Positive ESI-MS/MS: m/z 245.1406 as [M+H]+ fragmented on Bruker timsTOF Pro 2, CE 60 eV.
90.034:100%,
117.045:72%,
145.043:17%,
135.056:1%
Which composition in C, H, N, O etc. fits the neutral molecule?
C13H16N4O
2D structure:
CN1CCN(C(=O)c2ccc3[nH]ncc3c2)CC1
